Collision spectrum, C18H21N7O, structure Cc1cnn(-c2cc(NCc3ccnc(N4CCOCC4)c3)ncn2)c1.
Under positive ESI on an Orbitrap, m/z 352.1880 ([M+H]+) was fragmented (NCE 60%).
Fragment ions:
mz,intensity,formula
92.0492,20,C6H6N+
106.0649,30,
120.0680,21,C7H8N2+
121.0758,39,C7H9N2+
132.0680,49,C8H8N2+
133.0759,52,C8H9N2+
134.0837,100,C8H10N2+
146.0838,13,C9H10N2+
147.0915,18,C9H11N2+
176.0941,19,
177.1024,35,C10H13N2O+
178.1101,36,C10H14N2O+
